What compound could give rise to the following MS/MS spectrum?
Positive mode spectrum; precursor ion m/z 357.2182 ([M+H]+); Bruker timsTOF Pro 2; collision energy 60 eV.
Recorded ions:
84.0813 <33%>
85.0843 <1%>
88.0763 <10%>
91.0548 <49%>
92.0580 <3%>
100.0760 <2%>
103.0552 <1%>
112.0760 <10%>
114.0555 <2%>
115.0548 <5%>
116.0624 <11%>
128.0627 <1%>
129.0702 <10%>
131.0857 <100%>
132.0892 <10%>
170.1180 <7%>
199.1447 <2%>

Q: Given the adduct [M+H]+, what is the neutral mass? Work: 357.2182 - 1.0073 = 356.2109 Da.
For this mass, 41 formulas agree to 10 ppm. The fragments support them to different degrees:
C14H28N8OS +0.7 ppm, 90%
C21H28N2O3 +2.6 ppm, 95%
C15H29N6O2P +5.5 ppm, 96%
C14H25FN8O2 +6.9 ppm, 95%
C16H26F2N6O -7.6 ppm, 90%
Equal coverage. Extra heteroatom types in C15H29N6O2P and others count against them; C21H28N2O3 stands (+2.6 ppm, RDBE 9).
Fragment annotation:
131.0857 C10H11+, loss of C11H18N2O3
116.0624 C9H8+, loss of C12H21N2O3
91.0548 C7H7+, loss of C14H22N2O3; benzyl/tropylium
88.0763 C4H10NO+, loss of C17H19NO2
84.0813 C5H10N+, loss of C16H19NO3; tetrahydropyridinium (piperidine type)
Fragments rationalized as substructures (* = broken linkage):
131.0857 *C1CCCc2ccccc21
116.0624 *CCCc1ccccc1*
91.0548 *Cc1ccccc1*
88.0763 *N1CCOCC1
Verdict: O=C(C1CCCN(C(=O)C2CCCc3ccccc32)C1)N1CCOCC1 (formula C21H28N2O3).
